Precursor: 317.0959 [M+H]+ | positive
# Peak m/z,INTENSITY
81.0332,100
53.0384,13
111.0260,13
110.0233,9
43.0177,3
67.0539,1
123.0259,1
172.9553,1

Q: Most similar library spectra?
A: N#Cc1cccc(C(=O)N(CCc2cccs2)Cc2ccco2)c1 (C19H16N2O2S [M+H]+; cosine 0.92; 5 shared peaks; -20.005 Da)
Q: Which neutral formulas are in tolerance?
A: C8H18ClFN6O2S (+0.5 ppm), C9H16N8OS2 (-0.7 ppm), C16H16N2O3S (+1.5 ppm); 34 CHNOPSFCl formulas within 5 ppm
Q: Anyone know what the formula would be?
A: C16H16N2O3S
Q: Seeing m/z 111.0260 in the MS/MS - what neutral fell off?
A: C10H10N2O3
Q: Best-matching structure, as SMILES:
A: Cc1oncc1C(=O)N(CCc1cccs1)Cc1ccoc1
Q: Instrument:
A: Orbitrap ID-X
Q: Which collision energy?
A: NCE 60
